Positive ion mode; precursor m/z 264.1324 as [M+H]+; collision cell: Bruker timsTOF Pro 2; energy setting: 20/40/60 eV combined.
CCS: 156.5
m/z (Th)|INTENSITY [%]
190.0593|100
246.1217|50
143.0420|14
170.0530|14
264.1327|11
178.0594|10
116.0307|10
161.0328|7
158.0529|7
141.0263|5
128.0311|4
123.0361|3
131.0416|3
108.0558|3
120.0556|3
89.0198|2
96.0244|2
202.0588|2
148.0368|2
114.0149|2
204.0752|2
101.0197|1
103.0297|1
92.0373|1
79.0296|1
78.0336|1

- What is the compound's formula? C11H16F3N3O
- Note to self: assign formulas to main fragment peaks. 246.1217 C11H15F3N3+, 190.0593 C7H7F3N3+, 143.0420 C6H5F2N2+
- Can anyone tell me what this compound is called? 1-{[4-methyl-6-(trifluoromethyl)pyrimidin-2-yl]amino}pentan-2-ol
- Predicted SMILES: CCCC(O)CNc1nc(C)cc(C(F)(F)F)n1
